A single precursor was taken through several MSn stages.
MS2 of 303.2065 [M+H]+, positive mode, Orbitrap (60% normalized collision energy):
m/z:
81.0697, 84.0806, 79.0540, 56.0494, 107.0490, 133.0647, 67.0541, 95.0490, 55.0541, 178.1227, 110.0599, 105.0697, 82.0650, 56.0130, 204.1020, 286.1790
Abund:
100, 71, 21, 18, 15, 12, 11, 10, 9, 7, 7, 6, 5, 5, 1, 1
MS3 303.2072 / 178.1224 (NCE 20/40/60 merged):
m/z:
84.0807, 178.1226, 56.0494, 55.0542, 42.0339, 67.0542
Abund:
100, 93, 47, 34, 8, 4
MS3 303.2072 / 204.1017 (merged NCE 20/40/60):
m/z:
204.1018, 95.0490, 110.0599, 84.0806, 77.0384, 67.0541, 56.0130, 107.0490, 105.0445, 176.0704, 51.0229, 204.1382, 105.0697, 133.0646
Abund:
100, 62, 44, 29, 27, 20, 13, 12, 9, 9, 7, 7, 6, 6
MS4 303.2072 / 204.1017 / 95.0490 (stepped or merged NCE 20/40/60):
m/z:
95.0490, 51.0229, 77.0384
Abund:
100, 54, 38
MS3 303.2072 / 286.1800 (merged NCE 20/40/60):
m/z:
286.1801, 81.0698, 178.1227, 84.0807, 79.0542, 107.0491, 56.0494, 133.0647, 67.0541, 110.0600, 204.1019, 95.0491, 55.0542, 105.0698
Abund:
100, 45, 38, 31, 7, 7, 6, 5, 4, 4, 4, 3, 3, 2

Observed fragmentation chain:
C18H27N2O2+, minus C7H11NO gives C11H16NO+
C18H27N2O2+, minus C6H13N gives C12H14NO2+, minus C6H7NO gives C6H7O+
C18H27N2O2+, minus H3N gives C18H24NO2+
- Which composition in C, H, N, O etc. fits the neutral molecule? C18H26N2O2
- Proposed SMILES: O=C(C1CCC(N)CC1)N1CCC(Oc2ccccc2)CC1
